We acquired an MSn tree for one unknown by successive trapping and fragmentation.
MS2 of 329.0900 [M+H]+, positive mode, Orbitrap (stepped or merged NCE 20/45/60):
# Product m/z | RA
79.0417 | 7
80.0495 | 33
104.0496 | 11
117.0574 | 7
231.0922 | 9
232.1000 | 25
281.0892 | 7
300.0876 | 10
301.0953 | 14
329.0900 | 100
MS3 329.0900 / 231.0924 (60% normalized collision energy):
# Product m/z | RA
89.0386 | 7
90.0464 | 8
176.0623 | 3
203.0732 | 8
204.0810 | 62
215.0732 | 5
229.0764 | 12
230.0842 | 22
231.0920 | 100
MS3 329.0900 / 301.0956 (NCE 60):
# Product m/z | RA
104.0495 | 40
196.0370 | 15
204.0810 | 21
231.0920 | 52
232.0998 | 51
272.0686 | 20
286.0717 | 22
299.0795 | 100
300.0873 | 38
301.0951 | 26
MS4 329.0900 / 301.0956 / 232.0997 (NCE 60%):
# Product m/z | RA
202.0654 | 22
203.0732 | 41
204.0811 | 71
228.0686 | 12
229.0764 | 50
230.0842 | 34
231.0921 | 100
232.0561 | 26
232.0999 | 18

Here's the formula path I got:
C18H12F3N2O+, minus CO gives C17H12F3N2+, minus CF3 gives C16H12N2+
Neutral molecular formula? C18H11F3N2O
Structure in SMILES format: O=C(C=Cc1ccc2ccc(C(F)(F)F)cc2n1)c1ccncc1
